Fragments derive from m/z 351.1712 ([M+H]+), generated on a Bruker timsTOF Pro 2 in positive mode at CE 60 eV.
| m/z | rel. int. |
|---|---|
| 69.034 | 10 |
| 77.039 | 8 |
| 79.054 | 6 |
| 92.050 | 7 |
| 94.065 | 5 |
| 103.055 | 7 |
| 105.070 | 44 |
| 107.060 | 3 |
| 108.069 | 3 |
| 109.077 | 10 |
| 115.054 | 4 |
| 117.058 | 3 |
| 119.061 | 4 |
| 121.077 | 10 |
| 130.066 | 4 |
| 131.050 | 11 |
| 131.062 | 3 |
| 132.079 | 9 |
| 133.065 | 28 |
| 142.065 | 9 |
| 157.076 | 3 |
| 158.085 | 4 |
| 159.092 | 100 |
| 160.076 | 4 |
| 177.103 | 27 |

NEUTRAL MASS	350.1630
PRECURSOR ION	C21H23N2O3+
FRAGMENTS	177.103 C10H13N2O+, 159.092 C10H11N2+, 142.065 C10H8N+, 133.065 C9H9O+, 131.050 C9H7O+, 121.077 C7H9N2+, 105.070 C8H9+, 69.034 C4H5O+
DIAGNOSTIC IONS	77.039 = phenyl
FORMULA	C21H22N2O3
RDBE	12
GROUPS	amide, lactam, benzene ring
SMILES	O=C(CC1CCOc2ccccc21)Nc1ccccc1N1CCCC1=O
NAME	2-(3,4-dihydro-2H-1-benzopyran-4-yl)-N-[2-(2-oxopyrrolidin-1-yl)phenyl]acetamide
